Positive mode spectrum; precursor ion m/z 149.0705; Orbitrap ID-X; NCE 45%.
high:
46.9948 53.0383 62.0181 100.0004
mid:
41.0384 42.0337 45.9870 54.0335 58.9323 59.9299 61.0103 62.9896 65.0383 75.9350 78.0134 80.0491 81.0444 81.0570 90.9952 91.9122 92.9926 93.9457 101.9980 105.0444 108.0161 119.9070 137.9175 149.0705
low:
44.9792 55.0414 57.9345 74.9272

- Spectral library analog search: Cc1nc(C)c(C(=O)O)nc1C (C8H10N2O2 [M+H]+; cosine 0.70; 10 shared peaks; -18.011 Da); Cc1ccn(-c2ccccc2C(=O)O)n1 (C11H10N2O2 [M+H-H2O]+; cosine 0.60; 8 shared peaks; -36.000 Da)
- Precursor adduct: [M+H-H2O]+
- Give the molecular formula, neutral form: C8H10N2O2
- Parent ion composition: C8H9N2O+
- Anyone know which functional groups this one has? carboxylic acid; pyrazole
- Structure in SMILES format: n1c(C(=O)O)cc(C2CC2)n1C
